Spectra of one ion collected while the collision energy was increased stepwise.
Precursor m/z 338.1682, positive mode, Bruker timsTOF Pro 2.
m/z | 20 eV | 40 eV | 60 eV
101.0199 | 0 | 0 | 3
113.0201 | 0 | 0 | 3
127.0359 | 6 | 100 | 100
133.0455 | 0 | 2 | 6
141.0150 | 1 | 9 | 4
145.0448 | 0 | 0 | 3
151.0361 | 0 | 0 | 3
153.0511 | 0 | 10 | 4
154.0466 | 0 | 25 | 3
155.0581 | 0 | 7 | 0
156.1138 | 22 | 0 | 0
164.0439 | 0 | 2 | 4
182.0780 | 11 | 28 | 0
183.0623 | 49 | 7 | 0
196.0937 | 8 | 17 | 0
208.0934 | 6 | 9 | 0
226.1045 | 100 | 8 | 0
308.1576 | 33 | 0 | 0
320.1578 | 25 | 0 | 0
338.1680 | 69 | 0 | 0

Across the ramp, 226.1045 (C12H14F2NO+) is the base peak at the low end and 127.0359 (C7H5F2+) at the high end.
adduct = [M+H]+
fragments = 320.1578 C17H20F2N3O+; 308.1576 C16H20F2N3O+; 226.1045 C12H14F2NO+; 196.0937 C11H12F2N+; 183.0623 C10H9F2O+; 182.0780 C10H10F2N+; 156.1138 C7H14N3O+; 154.0466 C8H6F2N+
formula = C17H21F2N3O2
smiles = CC(NC1CCOC1c1ccc(F)c(F)c1)C(=O)N(C)CCC#N
